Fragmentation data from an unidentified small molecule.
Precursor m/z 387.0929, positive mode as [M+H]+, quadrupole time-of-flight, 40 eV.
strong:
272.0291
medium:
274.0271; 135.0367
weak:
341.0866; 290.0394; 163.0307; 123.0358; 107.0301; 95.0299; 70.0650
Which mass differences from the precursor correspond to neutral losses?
CH2O2 (formic acid (or H2O + CO)) to 341.0866
Q: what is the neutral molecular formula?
C18H15FN4O3S
SMILES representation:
O=C(O)C1CCCN1C(=O)c1nc(-c2cccs2)n(-c2cccc(F)c2)n1
